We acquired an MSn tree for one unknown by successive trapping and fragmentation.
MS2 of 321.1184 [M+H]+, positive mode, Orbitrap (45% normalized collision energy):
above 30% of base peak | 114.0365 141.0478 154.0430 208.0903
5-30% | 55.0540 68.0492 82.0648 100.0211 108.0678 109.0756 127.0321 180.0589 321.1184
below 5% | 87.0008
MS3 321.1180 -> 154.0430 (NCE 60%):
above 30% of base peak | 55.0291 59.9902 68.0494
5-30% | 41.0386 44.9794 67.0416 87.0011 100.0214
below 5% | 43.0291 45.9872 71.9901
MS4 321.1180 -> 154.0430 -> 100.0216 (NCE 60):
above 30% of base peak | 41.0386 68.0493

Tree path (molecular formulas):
C15H18FN4OS+ -(C9H10FNO)-> C6H8N3S+ -(C2H2N2)-> C4H6NS+
Formula: C15H17FN4OS
Smiles: Fc1ccc(OCC2CCN(c3nc(C4CC4)ns3)C2)nc1
Name: 2-{[1-(3-cyclopropyl-1,2,4-thiadiazol-5-yl)pyrrolidin-3-yl]methoxy}-5-fluoropyridine
